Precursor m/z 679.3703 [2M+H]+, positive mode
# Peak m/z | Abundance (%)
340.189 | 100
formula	C17H21N7O
precursor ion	C34H43N14O2+
fragments	340.189 C17H22N7O+
instrument	Bruker timsTOF Pro 2
collision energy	20 eV
ccs	244.4
